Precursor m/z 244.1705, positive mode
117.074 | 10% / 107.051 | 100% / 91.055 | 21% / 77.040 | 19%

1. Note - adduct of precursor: [M+H-H2O]+
2. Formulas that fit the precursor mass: C9H23N7S (+0.9 ppm), C13H24FNO3 (-0.9 ppm), C16H23NO2 (+3.5 ppm), C11H24ClN5 (+6.8 ppm), C9H20FN7O (+9.4 ppm); 6 CHNOPSFCl formulas within 10 ppm
3. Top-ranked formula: C16H23NO2
4. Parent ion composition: C16H22NO+
5. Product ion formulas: 107.051 C7H7O+, 91.055 C7H7+, 77.040 C6H5+
6. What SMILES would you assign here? C1(NC2CCC(O)CC2)CCCOc2ccccc21
7. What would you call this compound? 4-[(2,3,4,5-tetrahydro-1-benzoxepin-5-yl)amino]cyclohexan-1-ol
8. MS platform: Bruker timsTOF Pro 2
9. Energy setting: 60 eV
10. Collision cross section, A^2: 152.0
